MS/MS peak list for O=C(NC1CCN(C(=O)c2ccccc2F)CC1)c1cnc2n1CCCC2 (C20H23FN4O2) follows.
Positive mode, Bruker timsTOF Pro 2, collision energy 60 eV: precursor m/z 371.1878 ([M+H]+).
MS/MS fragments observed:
81.045, 5.3
82.053, 3.5
94.066, 4.5
95.030, 7.8
107.025, 20.5
121.040, 2.2
121.077, 7.8
123.025, 35.1
123.092, 14.3
149.071, 100.0
166.099, 8.4
Ion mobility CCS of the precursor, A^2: 188.4
